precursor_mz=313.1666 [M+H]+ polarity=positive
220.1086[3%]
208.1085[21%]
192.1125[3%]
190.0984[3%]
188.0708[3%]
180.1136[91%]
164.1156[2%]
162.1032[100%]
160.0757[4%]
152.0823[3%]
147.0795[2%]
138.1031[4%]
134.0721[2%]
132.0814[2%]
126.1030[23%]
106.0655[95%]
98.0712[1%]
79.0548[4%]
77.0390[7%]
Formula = C17H20N4O2
Diagnostic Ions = 77.0390 = phenyl
Smiles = CCc1[nH]nc(NC(=O)C2CC(=O)N(c3ccccc3)C2)c1C
Instrument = Bruker timsTOF Pro 2
Collision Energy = 40 eV
Ccs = 177.3
